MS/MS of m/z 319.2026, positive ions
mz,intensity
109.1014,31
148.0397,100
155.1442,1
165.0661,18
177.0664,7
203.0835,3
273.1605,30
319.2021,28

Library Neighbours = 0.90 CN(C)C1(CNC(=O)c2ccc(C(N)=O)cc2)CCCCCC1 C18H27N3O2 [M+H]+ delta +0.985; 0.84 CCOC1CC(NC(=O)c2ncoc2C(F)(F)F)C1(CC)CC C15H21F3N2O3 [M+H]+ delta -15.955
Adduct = [M+H]+
Neutral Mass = 318.1943
Candidate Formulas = C18H26N2O3 (+3.1 ppm), C18H26F4 (-5.5 ppm), C13H27ClN6O (+5.8 ppm), C13H26F4N2O2 (+7.2 ppm), C18H29ClF2 (+8.6 ppm); 18 CHNOPSFCl formulas within 10 ppm
Formula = C18H26N2O3
Smiles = CCOC1CC(NC(=O)c2ccc(C(N)=O)cc2)C1(CC)CC
Instrument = Bruker timsTOF Pro 2
Collision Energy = 20 eV
Ccs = 182.6
